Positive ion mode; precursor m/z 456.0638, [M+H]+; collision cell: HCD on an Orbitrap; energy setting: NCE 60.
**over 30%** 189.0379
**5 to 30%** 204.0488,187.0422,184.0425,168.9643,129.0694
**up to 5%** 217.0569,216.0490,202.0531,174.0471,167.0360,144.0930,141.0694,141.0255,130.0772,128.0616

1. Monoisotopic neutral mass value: 455.0569
2. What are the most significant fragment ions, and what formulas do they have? 216.0490 C7H5F3N5+; 204.0488 C6H5F3N5+; 189.0379 C6H4F3N4+; 184.0425 C6H4F2N5+; 168.9643 C7H6Br+; 129.0694 C10H9+
3. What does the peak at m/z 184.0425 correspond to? C6H4F2N5+
4. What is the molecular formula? C18H17BrF3N5O
5. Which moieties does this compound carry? aniline nitrogen, benzene ring, trifluoromethyl, aryl bromide
6. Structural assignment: C1CC(CNc2ccc3nnc(C(F)(F)F)n3n2)(c2cccc(Br)c2)CCO1
